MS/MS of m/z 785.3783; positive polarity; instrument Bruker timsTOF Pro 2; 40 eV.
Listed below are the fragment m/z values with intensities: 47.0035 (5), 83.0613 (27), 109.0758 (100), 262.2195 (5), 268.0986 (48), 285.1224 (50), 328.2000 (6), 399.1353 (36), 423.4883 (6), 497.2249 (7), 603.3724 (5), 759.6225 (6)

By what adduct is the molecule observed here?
[2M+H]+
Neutral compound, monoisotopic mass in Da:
392.1848
PRECURSOR_FORMULA:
C44H49N8O6+
Chemical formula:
C22H24N4O3
Moieties:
amide, phenol, benzene ring, pyrrolidine, pyrazole
Write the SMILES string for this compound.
CC(NC(=O)C1CCCN1C(=O)c1ccc2ccccc2c1O)c1cnn(C)c1
Best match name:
1-(1-hydroxynaphthalene-2-carbonyl)-N-[1-(1-methyl-1H-pyrazol-4-yl)ethyl]pyrrolidine-2-carboxamide
